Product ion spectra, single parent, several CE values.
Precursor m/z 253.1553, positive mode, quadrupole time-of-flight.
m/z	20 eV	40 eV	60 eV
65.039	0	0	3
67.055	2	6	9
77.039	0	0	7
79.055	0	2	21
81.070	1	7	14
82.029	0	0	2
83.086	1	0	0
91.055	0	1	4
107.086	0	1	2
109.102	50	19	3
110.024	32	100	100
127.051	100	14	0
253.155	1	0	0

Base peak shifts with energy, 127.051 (C5H7N2O2+) first, then 110.024 (C5H4NO2+) at the top of the ramp.
{"adduct": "[M+H]+", "fragments": "127.051 C5H7N2O2+, 110.024 C5H4NO2+, 109.102 C8H13+, 81.070 C6H9+, 79.055 C6H7+", "formula": "C13H20N2O3", "smiles": "Cc1conc1C(=O)NC1(CO)CCCC1(C)C"}
